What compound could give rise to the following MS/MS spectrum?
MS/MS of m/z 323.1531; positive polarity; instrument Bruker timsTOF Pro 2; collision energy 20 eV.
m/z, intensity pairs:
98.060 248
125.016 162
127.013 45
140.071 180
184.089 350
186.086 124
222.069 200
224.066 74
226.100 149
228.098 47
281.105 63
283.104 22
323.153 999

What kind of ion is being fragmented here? [M+H]+
exact_mass_neutral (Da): 322.1448
The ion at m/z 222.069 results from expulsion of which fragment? C5H11NO
Best-fit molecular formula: C17H23ClN2O2
Tentative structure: CC(C)N(Cc1cccc(Cl)c1)C(=O)CC1CCCC(=O)N1
